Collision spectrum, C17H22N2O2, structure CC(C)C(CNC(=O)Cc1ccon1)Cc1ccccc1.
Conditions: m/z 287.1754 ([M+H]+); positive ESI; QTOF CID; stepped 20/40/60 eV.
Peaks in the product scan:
77.039 3
82.029 10
91.055 100
103.055 3
105.070 46
110.024 21
119.086 4
127.051 16
178.160 15
287.176 91
